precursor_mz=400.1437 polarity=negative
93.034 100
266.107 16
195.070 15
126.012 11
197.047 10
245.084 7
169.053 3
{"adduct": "[M-H]-", "neutral_mass": "401.1506", "formula": "C21H24ClN3O3", "rdbe": "11", "smiles": "CC(NC(=O)COc1ccccc1)C(=O)N1CCN(c2cccc(Cl)c2)CC1", "instrument": "Bruker timsTOF Pro 2", "collision_energy": "40 eV", "ccs": "195.4"}
